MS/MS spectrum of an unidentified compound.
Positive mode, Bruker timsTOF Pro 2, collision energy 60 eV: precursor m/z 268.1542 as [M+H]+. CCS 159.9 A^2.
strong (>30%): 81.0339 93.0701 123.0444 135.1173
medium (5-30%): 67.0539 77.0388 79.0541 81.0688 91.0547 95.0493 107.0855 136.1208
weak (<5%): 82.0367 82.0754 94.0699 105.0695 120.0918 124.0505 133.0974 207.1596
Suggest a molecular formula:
C14H21NO4
Molecular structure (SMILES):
CCOC(=O)C(C)(C)N(C)C(=O)c1cc(C)oc1C
